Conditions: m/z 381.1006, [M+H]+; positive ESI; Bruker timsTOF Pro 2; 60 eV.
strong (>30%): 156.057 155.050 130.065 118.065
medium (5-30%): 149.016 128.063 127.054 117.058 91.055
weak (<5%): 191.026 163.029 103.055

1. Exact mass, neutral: 380.0928
2. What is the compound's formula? C21H17ClN2O3
3. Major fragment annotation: 155.050 C11H7O+; 130.065 C9H8N+; 128.063 C10H8+; 118.065 C8H8N+; 117.058 C8H7N+
4. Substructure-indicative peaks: 91.055 = benzyl/tropylium
5. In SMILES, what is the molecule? c1ccc2c(c1)CC(C(N)=O)N2C(=O)COc1ccc(Cl)c2ccccc12
